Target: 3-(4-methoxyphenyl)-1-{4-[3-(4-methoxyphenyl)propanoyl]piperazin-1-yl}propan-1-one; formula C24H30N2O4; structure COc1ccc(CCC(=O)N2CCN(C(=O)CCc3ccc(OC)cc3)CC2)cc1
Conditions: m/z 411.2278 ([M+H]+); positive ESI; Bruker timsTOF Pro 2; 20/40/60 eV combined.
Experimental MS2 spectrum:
411.2285 (409, C24H31N2O4+), 249.1601 (921, C14H21N2O2+), 135.0809 (25, C9H11O+), 121.0652 (999, C8H9O+), 91.0545 (30, C7H7+), 87.0920 (808, C4H11N2+), 78.0461 (21, C6H6+), 77.0389 (32, C6H5+)
Collision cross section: 196.7
